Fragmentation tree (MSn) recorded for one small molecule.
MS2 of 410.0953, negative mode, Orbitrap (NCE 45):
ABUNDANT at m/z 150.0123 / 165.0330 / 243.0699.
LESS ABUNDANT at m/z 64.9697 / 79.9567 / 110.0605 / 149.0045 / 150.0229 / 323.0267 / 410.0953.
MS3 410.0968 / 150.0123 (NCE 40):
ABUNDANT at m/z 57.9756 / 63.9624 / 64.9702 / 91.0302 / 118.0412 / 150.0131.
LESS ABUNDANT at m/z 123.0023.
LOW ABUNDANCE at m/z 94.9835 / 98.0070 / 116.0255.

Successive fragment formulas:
C16H20N5O4S2-, minus C10H16N2O4S gives C6H4N3S-
How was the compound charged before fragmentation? [M-H]-. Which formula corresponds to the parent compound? C16H21N5O4S2. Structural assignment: O=C(Nc1cccc2nsnc12)C1CCN(S(=O)(=O)N2CCOCC2)CC1. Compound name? N-(2,1,3-BENZOTHIADIAZOL-4-YL)-1-(MORPHOLINE-4-SULFONYL)PIPERIDINE-4-CARBOXAMIDE.
